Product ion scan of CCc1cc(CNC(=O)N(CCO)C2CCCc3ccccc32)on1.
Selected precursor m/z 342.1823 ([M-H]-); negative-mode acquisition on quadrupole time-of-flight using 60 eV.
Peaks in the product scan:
mz,intensity,formula
96.009,100,C4H2NO2-
68.998,17,C3HO2-
117.045,6,C7H5N2-
156.082,4,C11H10N-
142.065,3,C10H8N-
168.079,3,C7H10N3O2-
117.071,2,C9H9-
CCS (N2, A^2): 189.7
